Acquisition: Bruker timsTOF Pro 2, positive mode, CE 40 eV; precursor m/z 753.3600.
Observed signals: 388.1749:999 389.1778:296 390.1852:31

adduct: [2M+Na]+
formula: C20H23N5O2
fragments: 388.1749 C20H23N5NaO2+
